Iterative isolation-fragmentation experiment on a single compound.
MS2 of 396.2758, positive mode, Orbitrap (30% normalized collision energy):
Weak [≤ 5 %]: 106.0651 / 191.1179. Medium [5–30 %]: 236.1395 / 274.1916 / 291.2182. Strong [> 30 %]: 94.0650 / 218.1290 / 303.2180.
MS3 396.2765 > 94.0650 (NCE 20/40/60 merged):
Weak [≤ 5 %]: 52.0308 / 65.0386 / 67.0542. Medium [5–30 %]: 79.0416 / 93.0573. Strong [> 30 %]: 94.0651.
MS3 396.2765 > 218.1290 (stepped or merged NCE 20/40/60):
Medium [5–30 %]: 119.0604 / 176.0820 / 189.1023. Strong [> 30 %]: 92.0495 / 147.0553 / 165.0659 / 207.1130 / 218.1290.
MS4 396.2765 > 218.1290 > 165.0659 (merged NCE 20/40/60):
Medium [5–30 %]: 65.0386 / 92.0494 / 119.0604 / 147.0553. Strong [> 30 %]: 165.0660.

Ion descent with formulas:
C23H34N5O+ -(C17H26N4O)-> C6H8N+
C23H34N5O+ -(C11H18N2)-> C12H16N3O+
Q: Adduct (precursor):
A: [M+H]+
Q: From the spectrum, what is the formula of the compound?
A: C23H33N5O
Q: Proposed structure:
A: CCCn1nc(C(=O)N2CCCCC2)c2c1CCC(NCCc1ccncc1)C2
